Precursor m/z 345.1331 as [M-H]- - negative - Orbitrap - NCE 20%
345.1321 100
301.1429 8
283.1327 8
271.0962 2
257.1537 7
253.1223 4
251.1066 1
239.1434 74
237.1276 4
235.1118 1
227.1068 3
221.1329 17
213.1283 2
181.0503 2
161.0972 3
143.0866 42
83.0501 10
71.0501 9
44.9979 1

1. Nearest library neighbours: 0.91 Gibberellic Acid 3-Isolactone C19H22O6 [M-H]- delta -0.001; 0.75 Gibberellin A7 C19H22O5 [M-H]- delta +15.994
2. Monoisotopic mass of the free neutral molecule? 346.1416
3. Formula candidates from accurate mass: C13H23FN6S2 (-1.7 ppm), C19H22O6 (-3.6 ppm), C13H20F2N6OS (+4.7 ppm); 35 CHNOPSFCl formulas within 5 ppm
4. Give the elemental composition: C19H22O6
5. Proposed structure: C12(C)C(=O)OC3(C=CC1O)C1CCC4(O)CC1(CC4=C)C(C(=O)O)C32
6. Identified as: Gibberellins
7. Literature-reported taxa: Prunus persica, Prunus davidiana, Prunus cerasus, Prunus avium and others
